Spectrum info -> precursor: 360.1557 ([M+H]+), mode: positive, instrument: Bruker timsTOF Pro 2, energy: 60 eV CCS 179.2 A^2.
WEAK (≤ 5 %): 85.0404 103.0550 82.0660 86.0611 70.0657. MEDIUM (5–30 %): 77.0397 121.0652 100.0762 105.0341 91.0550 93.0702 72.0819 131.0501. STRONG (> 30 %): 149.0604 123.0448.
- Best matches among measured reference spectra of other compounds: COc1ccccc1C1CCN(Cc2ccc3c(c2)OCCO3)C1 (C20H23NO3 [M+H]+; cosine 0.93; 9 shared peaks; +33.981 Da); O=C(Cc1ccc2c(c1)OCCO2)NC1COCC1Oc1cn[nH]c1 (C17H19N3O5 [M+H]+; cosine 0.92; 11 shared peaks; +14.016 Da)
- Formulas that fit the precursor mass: C18H21N3O5 (+0.8 ppm), C13H22ClN7O3 (+3.2 ppm), C12H19F2N9S (+8.9 ppm); 71 CHNOPSFCl formulas within 10 ppm
- What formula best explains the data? C18H21N3O5
- Fragment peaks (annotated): 149.0604 C9H9O2+, 123.0448 C7H7O2+, 77.0397 C6H5+
- Structural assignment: Cc1nnc(C2CN(C(=O)Cc3ccc4c(c3)OCCO4)CC(C)O2)o1
